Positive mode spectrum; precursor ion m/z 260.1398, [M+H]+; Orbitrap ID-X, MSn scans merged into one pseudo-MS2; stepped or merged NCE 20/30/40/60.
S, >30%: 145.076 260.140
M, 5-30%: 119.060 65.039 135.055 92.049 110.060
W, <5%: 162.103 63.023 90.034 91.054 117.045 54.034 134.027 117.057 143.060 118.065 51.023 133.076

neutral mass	259.1321
fragments	162.103 C9H12N3+; 145.076 C9H9N2+; 119.060 C7H7N2+; 110.060 C6H8NO+; 92.049 C6H6N+; 65.039 C5H5+; 63.023 C5H3+
formula	C14H17N3O2
rdbe	8
smiles	Cc1cccc2nc(CNC(=O)C3CCOC3)cn12
